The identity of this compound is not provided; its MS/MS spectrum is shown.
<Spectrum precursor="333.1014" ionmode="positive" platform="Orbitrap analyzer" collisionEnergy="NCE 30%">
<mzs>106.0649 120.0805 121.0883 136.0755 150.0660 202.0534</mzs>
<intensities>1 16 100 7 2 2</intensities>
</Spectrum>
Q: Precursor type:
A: [M+H]+
Q: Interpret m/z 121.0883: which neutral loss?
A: C7H6N3O3S
Q: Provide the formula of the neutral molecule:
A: C15H16N4O3S
Q: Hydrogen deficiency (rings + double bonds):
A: 10
Q: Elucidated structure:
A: N(c1ccc(C)c(C)c1)S(=O)(=O)c1cc2c(=O)n(C)ncn2c1
Q: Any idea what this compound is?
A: N-(3,4-DIMETHYLPHENYL)-2-METHYL-1-OXO-1H,2H-PYRROLO[1,2-D][1,2,4]TRIAZINE-7-SULFONAMIDE
